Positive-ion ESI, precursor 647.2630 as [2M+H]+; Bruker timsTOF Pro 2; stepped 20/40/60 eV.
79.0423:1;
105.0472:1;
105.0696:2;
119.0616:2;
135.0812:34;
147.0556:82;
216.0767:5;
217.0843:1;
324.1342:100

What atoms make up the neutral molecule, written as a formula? C18H17N3O3
What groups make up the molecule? amide, methoxy, benzene ring, pyridine
Common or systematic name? N-[1-(2-methoxyphenyl)ethyl]-5-(pyridin-3-yl)-1,2-oxazole-3-carboxamide
Annotation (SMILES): COc1ccccc1C(C)NC(=O)c1cc(-c2cccnc2)on1
